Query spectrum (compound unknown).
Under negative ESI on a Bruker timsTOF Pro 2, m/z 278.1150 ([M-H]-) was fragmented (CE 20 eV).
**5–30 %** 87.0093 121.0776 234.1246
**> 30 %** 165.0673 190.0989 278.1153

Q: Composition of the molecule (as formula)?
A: C13H17N3O4
Q: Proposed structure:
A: O=C(O)C1CN(C(=O)c2n[nH]c3c2CCCC3)CCO1
